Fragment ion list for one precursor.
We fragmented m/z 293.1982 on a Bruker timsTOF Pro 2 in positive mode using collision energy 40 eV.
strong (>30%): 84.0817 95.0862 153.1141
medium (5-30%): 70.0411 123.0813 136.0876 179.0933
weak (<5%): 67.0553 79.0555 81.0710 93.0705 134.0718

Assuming [M+H]+, subtracting the adduct gives 293.1982 - 1.0073 = 292.1909 Da for the neutral.
11 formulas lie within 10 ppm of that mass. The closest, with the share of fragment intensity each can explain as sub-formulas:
C12H25FN4O3 -0.5 ppm, 97%
C13H29N2O3P -2.2 ppm, 96%
C15H24N4O2 +3.4 ppm, 100%
C8H21FN10O +8.7 ppm, 97%
With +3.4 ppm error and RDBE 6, C15H24N4O2 fits the fragments better than the alternatives.
Which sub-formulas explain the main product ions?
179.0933 C8H11N4O+, loss of C7H14O
153.1141 C7H13N4+, loss of C8H12O2
136.0876 C7H10N3+, loss of C8H15NO2
123.0813 C8H11O+, loss of C7H14N4O
95.0862 C7H11+, loss of C8H14N4O2
93.0705 C7H9+, loss of C8H16N4O2
84.0817 C5H10N+, loss of C10H15N3O2; tetrahydropyridinium (piperidine type)
81.0710 C6H9+, loss of C9H16N4O2
70.0411 C2H4N3+, loss of C13H21NO2
Rough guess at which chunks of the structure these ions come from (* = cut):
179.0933 *C(=O)N1CCCCC1c1nc[nH]n1
153.1141 *N1CCCCC1c1nc[nH]n1
136.0876 *CCCCC(*)c1nc[nH]n1
123.0813 *C(=O)CC1(*)CCCCC1
Result: 2-(1-hydroxycyclohexyl)-1-[2-(1H-1,2,4-triazol-3-yl)piperidin-1-yl]ethan-1-one | C15H24N4O2 | O=C(CC1(O)CCCCC1)N1CCCCC1c1nc[nH]n1
